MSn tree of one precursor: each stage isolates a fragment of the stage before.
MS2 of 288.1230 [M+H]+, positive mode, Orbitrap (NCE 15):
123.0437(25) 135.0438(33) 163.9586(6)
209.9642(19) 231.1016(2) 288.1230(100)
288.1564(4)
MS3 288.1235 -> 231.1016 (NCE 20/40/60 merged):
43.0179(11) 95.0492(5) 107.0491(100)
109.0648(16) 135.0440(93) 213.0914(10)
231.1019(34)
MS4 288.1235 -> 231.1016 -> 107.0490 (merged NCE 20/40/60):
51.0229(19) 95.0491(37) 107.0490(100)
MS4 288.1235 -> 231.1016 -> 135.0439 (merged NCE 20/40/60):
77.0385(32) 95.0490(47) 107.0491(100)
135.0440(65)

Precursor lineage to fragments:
C16H18NO4+ -(C2H3NO)-> C14H15O3+ -(C7H8O2)-> C7H7O+
C16H18NO4+ -(C2H3NO)-> C14H15O3+ -(C6H8O)-> C8H7O2+
Question: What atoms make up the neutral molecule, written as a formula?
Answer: C16H17NO4
Question: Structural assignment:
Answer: OC(=O)c1ccc(CN(C)C(=O)c2cc(C)oc2C)cc1
